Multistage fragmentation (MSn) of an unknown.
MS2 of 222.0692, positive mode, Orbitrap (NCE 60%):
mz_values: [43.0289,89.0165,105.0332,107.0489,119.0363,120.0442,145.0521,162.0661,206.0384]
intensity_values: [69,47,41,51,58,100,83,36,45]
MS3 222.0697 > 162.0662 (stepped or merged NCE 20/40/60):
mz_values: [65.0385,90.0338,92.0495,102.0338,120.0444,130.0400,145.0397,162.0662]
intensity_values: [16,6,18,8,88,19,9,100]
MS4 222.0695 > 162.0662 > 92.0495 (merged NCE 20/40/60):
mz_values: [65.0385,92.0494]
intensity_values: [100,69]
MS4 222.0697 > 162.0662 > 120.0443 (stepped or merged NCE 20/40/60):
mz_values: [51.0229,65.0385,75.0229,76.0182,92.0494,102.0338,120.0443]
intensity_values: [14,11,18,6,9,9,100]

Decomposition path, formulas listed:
C10H12N3OS+ -(C2H4S)-> C8H8N3O+ -(CH2N2)-> C7H6NO+
Q: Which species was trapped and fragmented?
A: [M+H]+
Q: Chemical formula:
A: C10H11N3OS
Q: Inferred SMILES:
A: COc1ccccc1-c1nc(SC)n[nH]1
